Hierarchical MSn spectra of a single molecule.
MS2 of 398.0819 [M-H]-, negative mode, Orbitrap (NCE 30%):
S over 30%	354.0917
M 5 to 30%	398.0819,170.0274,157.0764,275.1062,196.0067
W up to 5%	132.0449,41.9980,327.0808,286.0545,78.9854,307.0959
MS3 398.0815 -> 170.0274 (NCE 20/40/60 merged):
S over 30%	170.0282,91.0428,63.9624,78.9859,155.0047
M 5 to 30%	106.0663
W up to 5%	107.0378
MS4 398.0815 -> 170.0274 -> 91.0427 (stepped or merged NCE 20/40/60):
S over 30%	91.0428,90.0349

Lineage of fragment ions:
C19H16N3O5S- -(C12H8N2O3)-> C7H8NO2S- -(CH3O2S)-> C6H5N-
1. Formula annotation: C19H17N3O5S
2. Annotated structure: CS(=O)(=O)c1cc(NC(=O)c2ccc(Cn3cccn3)cc2)cc(C(=O)O)c1
3. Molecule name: 3-methanesulfonyl-5-{4-[(1H-pyrazol-1-yl)methyl]benzamido}benzoic acid
